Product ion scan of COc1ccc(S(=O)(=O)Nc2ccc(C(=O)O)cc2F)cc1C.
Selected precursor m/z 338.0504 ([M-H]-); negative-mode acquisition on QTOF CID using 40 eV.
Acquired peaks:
strong (>30%): 279.037 195.069
medium (5-30%): 215.075 214.068 194.061 122.037
weak (<5%): 338.049 259.065 259.031 180.044 167.073 106.042
